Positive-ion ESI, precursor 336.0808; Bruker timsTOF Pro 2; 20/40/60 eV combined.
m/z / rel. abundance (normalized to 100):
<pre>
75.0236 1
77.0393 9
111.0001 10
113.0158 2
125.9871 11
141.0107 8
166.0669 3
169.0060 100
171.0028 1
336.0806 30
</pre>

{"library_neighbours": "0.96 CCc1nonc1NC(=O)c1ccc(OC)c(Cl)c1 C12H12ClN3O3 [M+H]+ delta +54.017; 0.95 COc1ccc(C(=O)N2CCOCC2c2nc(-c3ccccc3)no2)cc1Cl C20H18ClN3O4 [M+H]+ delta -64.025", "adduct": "[M+H]+", "candidate_formulas": "C15H11F6NO (-2.9 ppm), C17H15ClFNO3 (+3.2 ppm), C10H17F4N3OS2 (-4.2 ppm), C18H10FN3O3 (+8.7 ppm); 90 CHNOPSFCl formulas within 10 ppm", "formula": "C17H15ClFNO3", "fragments": "166.0669 C9H9FNO+; 141.0107 C7H6ClO+; 125.9871 C6H3ClO+; 111.0001 C6H4Cl+", "rdbe": "10", "groups": "amide, methoxy, benzene ring, aryl fluoride, aryl chloride", "smiles": "COc1ccc(C(=O)N2CC(C)Oc3cc(F)ccc32)cc1Cl"}
